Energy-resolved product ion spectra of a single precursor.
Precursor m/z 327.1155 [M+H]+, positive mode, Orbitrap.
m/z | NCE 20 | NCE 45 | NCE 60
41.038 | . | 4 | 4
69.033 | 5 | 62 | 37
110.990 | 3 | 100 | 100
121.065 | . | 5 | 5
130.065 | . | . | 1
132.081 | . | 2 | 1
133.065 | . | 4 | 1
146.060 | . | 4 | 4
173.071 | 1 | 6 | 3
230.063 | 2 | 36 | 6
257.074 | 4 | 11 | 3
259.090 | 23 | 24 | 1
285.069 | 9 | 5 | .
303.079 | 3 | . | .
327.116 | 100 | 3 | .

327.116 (C18H19N2O2S+) is most intense at low collision energy but is overtaken by 110.990 (C5H3OS+) at high collision energy.
1. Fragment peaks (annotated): 259.090 C14H15N2OS+; 257.074 C14H13N2OS+; 230.063 C13H12NOS+; 110.990 C5H3OS+; 69.033 C4H5O+
2. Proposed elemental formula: C18H18N2O2S
3. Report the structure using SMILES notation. O=C(Nc1ccc2c(c1)CN(C(=O)C1CC1)CC2)c1cccs1
